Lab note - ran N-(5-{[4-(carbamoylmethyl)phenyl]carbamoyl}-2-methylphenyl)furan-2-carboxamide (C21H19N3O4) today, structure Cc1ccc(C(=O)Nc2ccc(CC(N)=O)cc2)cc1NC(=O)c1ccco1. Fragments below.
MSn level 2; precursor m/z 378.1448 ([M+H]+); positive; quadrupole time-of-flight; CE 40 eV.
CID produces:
173.0796 29
200.0666 13
200.0710 44 C12H10NO2+
228.0660 100 C13H10NO3+
228.0755 16
228.0802 14
266.1308 14 C16H16N3O+
CCS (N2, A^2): 206.8
